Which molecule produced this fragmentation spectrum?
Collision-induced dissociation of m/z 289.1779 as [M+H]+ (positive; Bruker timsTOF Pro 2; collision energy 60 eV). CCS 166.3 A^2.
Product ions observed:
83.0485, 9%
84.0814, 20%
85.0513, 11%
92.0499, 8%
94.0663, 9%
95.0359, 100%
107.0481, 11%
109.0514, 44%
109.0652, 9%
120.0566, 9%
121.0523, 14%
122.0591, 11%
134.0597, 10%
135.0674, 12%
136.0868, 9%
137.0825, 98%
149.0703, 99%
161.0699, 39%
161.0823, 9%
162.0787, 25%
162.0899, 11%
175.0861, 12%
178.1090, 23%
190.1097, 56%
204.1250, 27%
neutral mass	288.1699
precursor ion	C14H21N6O+
fragments	204.1250 C10H14N5+; 190.1097 C9H12N5+; 178.1090 C8H12N5+; 162.0787 C7H8N5+; 161.0823 C8H9N4+; 135.0674 C6H7N4+; 121.0523 C5H5N4+; 84.0814 C5H10N+
formula	C14H20N6O
rdbe	8
groups	lactam; aniline nitrogen; pyrimidine
name	3-methyl-4-{5-propyl-[1,2,4]triazolo[1,5-a]pyrimidin-7-yl}-1,4-diazepan-2-one
smiles	O=C1NCCCN(c2cc(CCC)nc3ncnn23)C1C
